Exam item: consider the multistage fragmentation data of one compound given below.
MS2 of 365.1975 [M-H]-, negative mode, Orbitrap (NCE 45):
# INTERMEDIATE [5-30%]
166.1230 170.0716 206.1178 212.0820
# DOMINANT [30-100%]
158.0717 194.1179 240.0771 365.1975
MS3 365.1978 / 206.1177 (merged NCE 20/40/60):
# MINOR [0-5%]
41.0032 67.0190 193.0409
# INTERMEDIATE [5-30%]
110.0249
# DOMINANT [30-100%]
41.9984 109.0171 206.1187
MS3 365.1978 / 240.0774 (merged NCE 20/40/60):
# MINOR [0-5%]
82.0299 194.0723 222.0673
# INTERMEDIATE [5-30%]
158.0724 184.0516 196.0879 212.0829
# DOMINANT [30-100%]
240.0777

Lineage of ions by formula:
C21H25N4O2-, minus C9H9N3 gives C12H16NO2-
C21H25N4O2-, minus C8H15N gives C13H10N3O2-
Formula: C21H26N4O2
Smiles: CC1CCC(N2CC(C(=O)Nc3cn[nH]c3-c3ccccc3)CC2=O)CC1
